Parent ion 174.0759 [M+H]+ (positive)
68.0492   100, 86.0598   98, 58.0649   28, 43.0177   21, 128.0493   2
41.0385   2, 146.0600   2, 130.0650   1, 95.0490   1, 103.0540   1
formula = C7H11NO4
class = Amino acids, peptides, and analogues
smiles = CC(=O)N1CC(O)CC1C(=O)O
instrument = Orbitrap ID-X
collision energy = 60% (normalized)
